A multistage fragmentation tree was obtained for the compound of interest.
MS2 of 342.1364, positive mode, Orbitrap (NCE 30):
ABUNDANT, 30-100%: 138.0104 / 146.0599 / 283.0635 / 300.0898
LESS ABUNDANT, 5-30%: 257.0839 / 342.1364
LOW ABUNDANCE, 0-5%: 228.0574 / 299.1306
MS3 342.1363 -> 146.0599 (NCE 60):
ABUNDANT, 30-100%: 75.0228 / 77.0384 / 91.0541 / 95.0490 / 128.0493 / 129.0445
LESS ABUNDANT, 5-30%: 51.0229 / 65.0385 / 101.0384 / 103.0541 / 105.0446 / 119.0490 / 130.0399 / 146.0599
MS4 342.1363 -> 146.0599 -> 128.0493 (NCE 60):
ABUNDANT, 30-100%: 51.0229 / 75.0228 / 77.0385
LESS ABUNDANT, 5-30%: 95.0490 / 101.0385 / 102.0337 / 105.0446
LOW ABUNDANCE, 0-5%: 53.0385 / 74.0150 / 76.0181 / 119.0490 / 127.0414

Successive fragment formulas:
C19H21ClN3O+ -(C10H13ClN2)-> C9H8NO+ -(H2O)-> C9H6N+
{"adduct": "[M+H]+", "formula": "C19H20ClN3O", "smiles": "CC(C)NC(=O)N1CC(c2ccccc2)C(c2ccc(Cl)cc2)=N1"}
